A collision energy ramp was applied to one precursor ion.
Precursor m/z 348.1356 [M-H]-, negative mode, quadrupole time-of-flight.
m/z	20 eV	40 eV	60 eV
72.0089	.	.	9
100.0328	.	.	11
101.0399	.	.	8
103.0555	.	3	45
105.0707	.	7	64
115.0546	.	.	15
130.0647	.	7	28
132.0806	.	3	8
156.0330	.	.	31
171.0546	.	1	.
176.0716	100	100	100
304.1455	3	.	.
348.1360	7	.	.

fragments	176.0716 C10H10NO2-, 156.0330 C9H4N2O-, 130.0647 C9H8N-, 115.0546 C9H7-, 105.0707 C8H9-, 103.0555 C8H7-, 100.0328 C8H4-
formula	C20H19N3O3
smiles	Cn1nc(CC(=O)N2Cc3ccccc3CC2C(=O)O)c2ccccc21
